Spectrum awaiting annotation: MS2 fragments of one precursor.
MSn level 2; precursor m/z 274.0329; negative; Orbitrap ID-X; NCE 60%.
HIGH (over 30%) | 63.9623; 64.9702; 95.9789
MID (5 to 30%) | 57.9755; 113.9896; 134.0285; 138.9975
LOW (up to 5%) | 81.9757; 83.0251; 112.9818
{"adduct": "[M-H]-", "formula": "C9H13N3O3S2", "smiles": "CC(=O)Nc1ncc(S(=O)(=O)NCC2CC2)s1"}
